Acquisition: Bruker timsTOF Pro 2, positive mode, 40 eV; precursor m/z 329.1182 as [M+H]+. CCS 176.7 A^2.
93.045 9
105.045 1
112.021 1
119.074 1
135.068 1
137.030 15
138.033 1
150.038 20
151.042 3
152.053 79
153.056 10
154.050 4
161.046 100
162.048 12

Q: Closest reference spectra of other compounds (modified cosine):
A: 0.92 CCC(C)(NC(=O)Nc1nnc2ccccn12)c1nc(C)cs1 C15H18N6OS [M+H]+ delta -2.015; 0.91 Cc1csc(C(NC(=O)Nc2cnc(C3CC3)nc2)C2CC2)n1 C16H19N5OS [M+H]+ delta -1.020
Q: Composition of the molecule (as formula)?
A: C15H16N6OS
Q: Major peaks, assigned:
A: 161.046 C7H5N4O+, 152.053 C8H10NS+, 150.038 C8H8NS+, 137.030 C7H7NS+, 93.045 C5H5N2+
Q: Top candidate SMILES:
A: Cc1csc(C(NC(=O)Nc2nnc3ccccn23)C2CC2)n1
Q: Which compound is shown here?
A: 3-[cyclopropyl(4-methyl-1,3-thiazol-2-yl)methyl]-1-{[1,2,4]triazolo[4,3-a]pyridin-3-yl}urea
